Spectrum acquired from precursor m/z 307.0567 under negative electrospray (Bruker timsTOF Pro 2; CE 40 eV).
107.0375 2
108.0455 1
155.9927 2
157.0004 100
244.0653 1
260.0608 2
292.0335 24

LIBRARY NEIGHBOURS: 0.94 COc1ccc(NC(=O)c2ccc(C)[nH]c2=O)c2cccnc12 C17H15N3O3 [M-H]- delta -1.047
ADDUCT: [M-H]-
FORMULA: C14H13FN2O3S
NEUTRAL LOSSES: CH3 (a methyl radical) to 292.0335
SMILES: Cc1cc(=O)c(C(=O)Nc2ccc(S(C)=O)c(F)c2)c[nH]1
